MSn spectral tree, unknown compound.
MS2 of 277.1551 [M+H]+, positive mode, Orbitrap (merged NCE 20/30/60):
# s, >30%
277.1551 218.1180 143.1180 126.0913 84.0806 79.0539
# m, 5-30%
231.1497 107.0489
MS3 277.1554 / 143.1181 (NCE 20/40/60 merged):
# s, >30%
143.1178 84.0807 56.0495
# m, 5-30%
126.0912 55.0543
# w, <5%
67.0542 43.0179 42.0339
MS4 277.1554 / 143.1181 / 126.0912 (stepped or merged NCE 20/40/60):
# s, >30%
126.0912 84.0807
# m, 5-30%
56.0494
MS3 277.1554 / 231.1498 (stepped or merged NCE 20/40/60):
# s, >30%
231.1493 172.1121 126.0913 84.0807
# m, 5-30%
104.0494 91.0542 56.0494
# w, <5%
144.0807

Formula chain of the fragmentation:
C15H21N2O3+, minus C8H6O2 gives C7H15N2O+, minus H3N gives C7H12NO+
C15H21N2O3+, minus CH2O2 gives C14H19N2O+
{"formula": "C15H20N2O3", "smiles": "CC(=O)NC1CCCN(C(C(=O)O)c2ccccc2)C1", "name": "2-(3-acetamidopiperidin-1-yl)-2-phenylacetic acid"}
